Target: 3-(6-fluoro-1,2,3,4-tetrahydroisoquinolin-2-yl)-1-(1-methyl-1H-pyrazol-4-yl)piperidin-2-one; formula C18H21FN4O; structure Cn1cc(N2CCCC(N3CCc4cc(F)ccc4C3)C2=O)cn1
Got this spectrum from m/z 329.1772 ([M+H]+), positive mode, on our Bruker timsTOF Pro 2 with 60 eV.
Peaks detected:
<x>82.066 95.061 108.057 109.052 110.072 115.055 123.061 135.061 148.057 148.088 150.072 150.103 178.098 188.088 204.119</x>
<relInt>9 5 39 5 10 6 19 9 6 15 9 100 7 28 17</relInt>
Collision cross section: 180.8
